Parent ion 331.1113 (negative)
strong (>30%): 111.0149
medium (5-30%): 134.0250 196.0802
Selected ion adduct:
[M-H]-
State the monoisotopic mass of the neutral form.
332.1195
Possible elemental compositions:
C17H20N2O3S (-2.7 ppm), C15H14F2N6O (-3.4 ppm), C16H25ClO3S (-8.2 ppm), C10H14F2N8O3 (+8.7 ppm), C17H20ClF3O (+9.3 ppm); 73 CHNOPSFCl formulas within 10 ppm
What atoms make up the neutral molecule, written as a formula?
C17H20N2O3S
Functional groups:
amide, phenol, benzene ring, thiophene
SMILES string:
Cc1cc(NC(=O)C(C)(C)C)sc1C(=O)Nc1ccccc1O
Which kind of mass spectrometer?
Bruker timsTOF Pro 2
Which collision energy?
60 eV
Collision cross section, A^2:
186.2
